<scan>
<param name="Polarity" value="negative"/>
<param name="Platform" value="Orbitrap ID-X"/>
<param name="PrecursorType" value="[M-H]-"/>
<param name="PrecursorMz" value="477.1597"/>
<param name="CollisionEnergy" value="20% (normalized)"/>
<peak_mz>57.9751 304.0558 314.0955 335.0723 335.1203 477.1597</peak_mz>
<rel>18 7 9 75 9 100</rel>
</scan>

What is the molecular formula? C25H26N4O4S. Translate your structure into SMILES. COc1ccc(C)cc1-n1c(SCC(=O)NCC2CCCO2)nc2c([nH]c3ccccc32)c1=O.
